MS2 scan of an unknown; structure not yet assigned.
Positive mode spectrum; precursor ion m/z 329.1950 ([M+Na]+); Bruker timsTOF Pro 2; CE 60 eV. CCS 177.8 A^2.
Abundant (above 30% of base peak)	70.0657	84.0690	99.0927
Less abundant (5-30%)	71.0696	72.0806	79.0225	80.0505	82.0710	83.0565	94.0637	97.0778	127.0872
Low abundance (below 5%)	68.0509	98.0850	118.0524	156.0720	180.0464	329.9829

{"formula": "C16H26N4O2", "name": "N-[(1-methylcyclopentyl)methyl]-4-[(1,2-oxazol-3-yl)methyl]piperazine-1-carboxamide", "smiles": "CC1(CNC(=O)N2CCN(Cc3ccon3)CC2)CCCC1"}
